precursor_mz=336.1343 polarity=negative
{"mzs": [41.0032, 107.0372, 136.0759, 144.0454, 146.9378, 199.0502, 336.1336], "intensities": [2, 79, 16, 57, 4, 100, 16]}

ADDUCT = [M-H]-
NEUTRAL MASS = 337.1426
FORMULA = C19H19N3O3
FRAGMENTS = 199.0502 C11H7N2O2-, 144.0454 C9H6NO-, 136.0759 C8H10NO-, 107.0372 C6H5NO-
RDBE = 12
SMILES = CCOc1ccc(NC(=O)NCc2ccnc(-c3ccco3)c2)cc1
INSTRUMENT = Orbitrap ID-X, MSn scans merged into one pseudo-MS2
COLLISION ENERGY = stepped or merged NCE 15/20/40/60
